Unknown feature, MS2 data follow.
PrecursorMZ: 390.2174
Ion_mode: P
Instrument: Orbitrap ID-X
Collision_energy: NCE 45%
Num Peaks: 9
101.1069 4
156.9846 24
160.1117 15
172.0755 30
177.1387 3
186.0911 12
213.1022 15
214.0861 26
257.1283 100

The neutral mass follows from [M+H]+ as 390.2174 - 1.0073 = 389.2101 Da.
5 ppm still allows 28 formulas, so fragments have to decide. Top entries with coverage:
C24H27N3O2 -0.5 ppm, 90%
C16H29ClFN7O -1.3 ppm, 75%
C11H26F3N9O3 -2.4 ppm, 68%
C21H28FN3O3 -3.5 ppm, 90%
C12H30F2N7O3P -3.7 ppm, 63%
Equal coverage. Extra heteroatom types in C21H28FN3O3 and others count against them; C24H27N3O2 stands (-0.5 ppm, RDBE 13).
Main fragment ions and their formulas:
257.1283 C15H17N2O2+, loss of C9H11N
214.0861 C13H12NO2+, loss of C11H16N2
213.1022 C13H13N2O+, loss of C11H15NO
186.0911 C12H12NO+, loss of C12H16N2O
172.0755 C11H10NO+, loss of C13H18N2O
160.1117 C11H14N+, loss of C13H14N2O2
101.1069 C5H13N2+, loss of C19H15NO2
Substructure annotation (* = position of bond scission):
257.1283 *CCNC(=O)CCc1cc2ccc(C)cc2[nH]c1=O
214.0861 *C(=O)CCc1cc2ccc(C)cc2[nH]c1=O
186.0911 *CCc1cc2ccc(C)cc2[nH]c1=O
172.0755 *Cc1cc2ccc(C)cc2[nH]c1=O
Our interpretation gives 3-(2-HYDROXY-7-METHYLQUINOLIN-3-YL)-N-[2-(1,2,3,4-TETRAHYDROISOQUINOLIN-2-YL)ETHYL]PROPANAMIDE (C24H27N3O2): Cc1ccc2cc(CCC(=O)NCCN3CCc4ccccc4C3)c(=O)[nH]c2c1
